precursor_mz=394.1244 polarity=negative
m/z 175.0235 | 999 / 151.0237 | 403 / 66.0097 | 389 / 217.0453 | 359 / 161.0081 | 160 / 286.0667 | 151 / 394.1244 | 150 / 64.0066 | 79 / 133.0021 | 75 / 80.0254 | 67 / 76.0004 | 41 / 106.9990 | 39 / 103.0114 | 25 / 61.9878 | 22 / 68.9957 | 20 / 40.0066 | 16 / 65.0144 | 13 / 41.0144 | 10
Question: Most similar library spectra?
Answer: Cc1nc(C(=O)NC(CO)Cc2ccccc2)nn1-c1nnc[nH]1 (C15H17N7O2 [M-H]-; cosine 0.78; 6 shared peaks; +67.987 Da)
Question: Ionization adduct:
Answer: [M-H]-
Question: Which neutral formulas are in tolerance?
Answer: C16H16F3N7O2 (-0.2 ppm), C17H20F2N5O2P (-1.5 ppm), C24H17F4N (+5.0 ppm); 68 CHNOPSFCl formulas within 5 ppm
Question: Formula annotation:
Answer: C16H16F3N7O2
Question: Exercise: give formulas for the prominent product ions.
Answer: 286.0667 C9H7F3N7O-, 217.0453 C6H4F3N6-, 66.0097 C2N3-
Question: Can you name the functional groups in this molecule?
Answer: amide; alcohol; benzene ring; trifluoromethyl
Question: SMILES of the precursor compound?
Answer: Cc1nc(C(=O)NC(CO)Cc2ccccc2)nn1-c1n[nH]c(C(F)(F)F)n1
Question: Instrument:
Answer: Orbitrap ID-X, MSn scans merged into one pseudo-MS2
Question: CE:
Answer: NCE 20/40/45/60 merged
